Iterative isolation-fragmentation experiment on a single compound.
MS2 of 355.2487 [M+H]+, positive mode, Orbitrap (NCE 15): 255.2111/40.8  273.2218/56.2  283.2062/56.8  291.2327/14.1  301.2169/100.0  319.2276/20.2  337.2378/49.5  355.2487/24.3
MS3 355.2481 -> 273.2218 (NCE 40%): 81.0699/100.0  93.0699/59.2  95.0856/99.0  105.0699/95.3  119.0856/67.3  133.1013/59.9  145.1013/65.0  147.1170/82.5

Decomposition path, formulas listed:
C20H35O5+ -(CH6O4)-> C19H29O+
{"formula": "C20H34O5", "class": "Diterpenoids", "smiles": "C1(C(=O)O)=CCCC2C1(CO)CCC(C)C2(C)CCC(CO)CCO"}
